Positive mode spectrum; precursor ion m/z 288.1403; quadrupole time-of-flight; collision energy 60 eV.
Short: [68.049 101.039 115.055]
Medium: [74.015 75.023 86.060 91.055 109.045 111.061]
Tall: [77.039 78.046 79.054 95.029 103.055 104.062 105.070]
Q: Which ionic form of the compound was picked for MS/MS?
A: [M+H]+
Q: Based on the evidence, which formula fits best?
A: C17H18FNO2
Q: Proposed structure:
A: CC(Oc1ccc(F)cc1)C(=O)NCCc1ccccc1
Q: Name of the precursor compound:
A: 2-(4-fluorophenoxy)-N-(2-phenylethyl)propanamide
